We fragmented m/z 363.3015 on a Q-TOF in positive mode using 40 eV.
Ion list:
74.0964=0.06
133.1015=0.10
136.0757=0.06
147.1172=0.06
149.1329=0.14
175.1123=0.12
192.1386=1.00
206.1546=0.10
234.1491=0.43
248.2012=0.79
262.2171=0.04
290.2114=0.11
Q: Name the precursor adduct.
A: [M+H]+
Q: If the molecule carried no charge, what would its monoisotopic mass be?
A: 362.2933
Q: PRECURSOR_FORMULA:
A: C22H39N2O2+
Q: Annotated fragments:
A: 248.2012 C16H26NO+; 234.1491 C14H20NO2+; 192.1386 C12H18NO+
Q: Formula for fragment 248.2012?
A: C16H26NO+
Q: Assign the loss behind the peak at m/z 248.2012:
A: C6H13NO
Q: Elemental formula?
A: C22H38N2O2
Q: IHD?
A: 5
Q: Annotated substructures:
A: amide
Q: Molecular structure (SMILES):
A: CC(C)(C)NC(=O)CC12CC3CC(C1)CC(CC(=O)NC(C)(C)C)(C3)C2
Q: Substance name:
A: N-tert-butyl-2-{3-[(tert-butylcarbamoyl)methyl]adamantan-1-yl}acetamide
